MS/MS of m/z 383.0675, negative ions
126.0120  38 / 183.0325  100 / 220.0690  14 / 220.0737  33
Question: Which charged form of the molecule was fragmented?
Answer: [M+Cl]-
Question: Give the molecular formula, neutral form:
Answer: C16H17ClN4O3
Question: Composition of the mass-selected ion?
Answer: C16H17Cl2N4O3-
Question: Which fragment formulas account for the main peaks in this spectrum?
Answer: 220.0737 C10H10N3O3-, 183.0325 C8H8ClN2O-, 126.0120 C6H5ClN-
Question: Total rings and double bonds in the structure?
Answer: 10
Question: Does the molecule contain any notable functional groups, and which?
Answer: amide, methoxy, urea, benzene ring, pyridine, aryl chloride
Question: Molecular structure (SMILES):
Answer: COc1ncccc1CNC(=O)NCC(=O)Nc1ccc(Cl)cc1
Question: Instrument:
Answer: Bruker timsTOF Pro 2
Question: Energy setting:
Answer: 20/40/60 eV combined
Question: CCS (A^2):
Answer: 276.9
